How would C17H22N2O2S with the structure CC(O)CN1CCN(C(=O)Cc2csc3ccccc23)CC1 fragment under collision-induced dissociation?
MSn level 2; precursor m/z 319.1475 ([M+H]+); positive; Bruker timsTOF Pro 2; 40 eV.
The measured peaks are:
big peaks (30-100%): m/z 147.027
mid-size peaks (5-30%): m/z 98.098 127.124 145.134 218.064 244.080 276.106
small peaks (0-5%): m/z 84.082
